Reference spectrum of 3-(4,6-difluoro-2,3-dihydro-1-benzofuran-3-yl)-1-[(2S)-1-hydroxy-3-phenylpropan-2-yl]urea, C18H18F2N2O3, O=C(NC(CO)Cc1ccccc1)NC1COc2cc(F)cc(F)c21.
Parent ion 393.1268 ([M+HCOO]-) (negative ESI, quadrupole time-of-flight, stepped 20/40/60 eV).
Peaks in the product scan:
large [30-100%]: m/z 304.117 [C17H16F2NO2-],347.122 [C18H17F2N2O3-]
medium [5-30%]: m/z 118.067 [C8H8N-],129.016 [C6H3F2O-],142.024 [C7H4F2O-],143.032 [C7H5F2O-],155.031 [C8H5F2O-],170.043 [C8H6F2NO-],194.043,274.106
small [0-5%]: m/z 169.035 [C8H5F2NO-]
Ion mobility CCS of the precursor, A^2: 191.9
